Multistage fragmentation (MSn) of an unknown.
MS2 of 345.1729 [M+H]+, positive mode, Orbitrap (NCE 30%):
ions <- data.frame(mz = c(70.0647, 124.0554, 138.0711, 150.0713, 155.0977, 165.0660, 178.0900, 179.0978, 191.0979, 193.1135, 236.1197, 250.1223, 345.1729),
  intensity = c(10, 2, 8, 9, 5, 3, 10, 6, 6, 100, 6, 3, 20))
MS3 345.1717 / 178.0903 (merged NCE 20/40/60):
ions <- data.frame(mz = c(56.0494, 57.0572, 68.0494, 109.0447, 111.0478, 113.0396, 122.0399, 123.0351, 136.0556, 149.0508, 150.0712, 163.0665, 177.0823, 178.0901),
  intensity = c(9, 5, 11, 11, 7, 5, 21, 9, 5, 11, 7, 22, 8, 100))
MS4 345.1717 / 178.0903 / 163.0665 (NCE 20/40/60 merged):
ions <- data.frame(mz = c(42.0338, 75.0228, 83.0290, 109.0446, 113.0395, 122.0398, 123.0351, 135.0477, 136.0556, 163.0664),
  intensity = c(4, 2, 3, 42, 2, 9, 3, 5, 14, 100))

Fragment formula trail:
C18H22FN4O2+, minus C8H11N2O2 gives C10H11FN2+, minus CH3 gives C9H8FN2+
Question: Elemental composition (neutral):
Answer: C18H21FN4O2
Question: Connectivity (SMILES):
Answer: CC(=NNC(=O)CN1CCN(c2ccc(F)cc2)CC1)c1ccco1
Question: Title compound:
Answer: 2-[4-(4-fluorophenyl)-1-piperazinyl]-N'-[1-(2-furyl)ethylidene]acetohydrazide
